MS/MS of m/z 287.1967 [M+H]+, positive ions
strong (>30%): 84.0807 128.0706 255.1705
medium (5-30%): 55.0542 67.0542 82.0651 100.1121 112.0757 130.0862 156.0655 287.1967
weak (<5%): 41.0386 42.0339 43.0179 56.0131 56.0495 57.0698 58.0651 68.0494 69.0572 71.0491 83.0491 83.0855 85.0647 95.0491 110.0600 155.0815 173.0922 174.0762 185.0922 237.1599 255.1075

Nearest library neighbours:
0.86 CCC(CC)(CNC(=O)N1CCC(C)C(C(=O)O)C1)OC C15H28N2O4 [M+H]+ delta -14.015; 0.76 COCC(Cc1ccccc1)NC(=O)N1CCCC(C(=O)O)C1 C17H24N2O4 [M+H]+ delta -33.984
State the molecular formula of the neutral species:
C14H26N2O4
Give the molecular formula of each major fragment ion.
255.1705 C13H23N2O3+; 130.0862 C6H12NO2+; 128.0706 C6H10NO2+; 84.0807 C5H10N+; 55.0542 C4H7+
Proposed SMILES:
CCC(CC)(CNC(=O)N1CCC(C)(C(=O)O)C1)OC
Instrument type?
Orbitrap ID-X, MSn scans merged into one pseudo-MS2
CE:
stepped or merged NCE 15/20/40/60
